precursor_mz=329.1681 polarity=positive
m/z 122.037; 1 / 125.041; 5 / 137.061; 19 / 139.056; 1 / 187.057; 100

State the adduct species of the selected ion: [M+H]+
Elemental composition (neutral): C16H22F2N2O3
Fragment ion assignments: 187.057 C9H9F2O2+
Calculate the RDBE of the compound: 6
Please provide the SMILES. CNC(=O)C1CCCN(Cc2ccc(OC)c(OC(F)F)c2)C1
Instrument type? Bruker timsTOF Pro 2
Which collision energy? 40 eV
CCS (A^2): 175.5
